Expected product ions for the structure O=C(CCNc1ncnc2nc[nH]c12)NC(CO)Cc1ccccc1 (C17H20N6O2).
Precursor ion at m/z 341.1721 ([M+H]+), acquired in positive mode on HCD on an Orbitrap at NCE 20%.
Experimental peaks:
136.0619 21 C5H6N5+
188.1072 27 C12H14NO+
190.0724 100 C8H8N5O+
206.1178 7 C12H16NO2+
341.1720 51 C17H21N6O2+
